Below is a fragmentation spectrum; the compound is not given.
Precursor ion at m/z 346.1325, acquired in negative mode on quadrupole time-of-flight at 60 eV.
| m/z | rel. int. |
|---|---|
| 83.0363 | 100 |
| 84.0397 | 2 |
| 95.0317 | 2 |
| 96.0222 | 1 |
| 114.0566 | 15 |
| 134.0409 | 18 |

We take [M-H]-, so the intact neutral weighs 346.1325 + 1.0073 = 347.1398 Da.
Formula: C16H18FN5O3, +1.2 ppm, RDBE 10 (one of 63 candidates at 10 ppm).
MS2 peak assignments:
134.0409 C8H5FN-, loss of C8H12N4O3
114.0566 C5H8NO2-, loss of C11H9FN4O
83.0363 C2H3N4-, loss of C14H14FNO3
Observed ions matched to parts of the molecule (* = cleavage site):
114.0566 *N1CCC(C(=O)O)C1
83.0363 *n1nnnc1C
The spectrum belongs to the C16H18FN5O3 compound Cc1nnnn1C(Cc1ccc(F)cc1)C(=O)N1CCC(C(=O)O)C1.
